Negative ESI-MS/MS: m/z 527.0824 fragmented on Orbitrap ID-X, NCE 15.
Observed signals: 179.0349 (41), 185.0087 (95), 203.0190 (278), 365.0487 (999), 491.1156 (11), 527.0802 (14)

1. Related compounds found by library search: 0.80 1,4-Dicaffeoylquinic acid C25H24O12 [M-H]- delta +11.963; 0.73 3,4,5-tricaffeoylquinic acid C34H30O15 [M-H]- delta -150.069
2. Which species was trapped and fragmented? [M-H]-
3. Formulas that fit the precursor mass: C28H18F2N4OS2 (+1.3 ppm), C25H20O13 (-1.4 ppm), C35H13FN2O3 (-2.5 ppm), C13H25F5N2O10S2 (+4.9 ppm); 345 CHNOPSFCl formulas within 5 ppm
4. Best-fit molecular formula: C25H20O13
5. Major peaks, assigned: 365.0487 C16H13O10-; 203.0190 C7H7O7-; 185.0087 C7H5O6-; 179.0349 C9H7O4-
6. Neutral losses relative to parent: C9H6O3 (a caffeoyl unit) to 365.0487
7. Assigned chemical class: Organic acids and derivatives > Carboxylic acids and derivatives > Tetracarboxylic acids and derivatives
8. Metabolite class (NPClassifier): Shikimates and Phenylpropanoids; Phenylpropanoids (C6-C3)
9. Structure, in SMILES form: O=C(C=Cc1ccc(O)c(O)c1)OC1C=C(C(=O)O)OC(C(=O)O)C1OC(=O)C=Cc1ccc(O)c(O)c1
10. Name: (2S,3R,4R)-3,4-bis[[(E)-3-(3,4-dihydroxyphenyl)prop-2-enoyl]oxy]-3,4-dihydro-2H-pyran-2,6-dicarboxylic acid
11. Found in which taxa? Ipomoea batatas
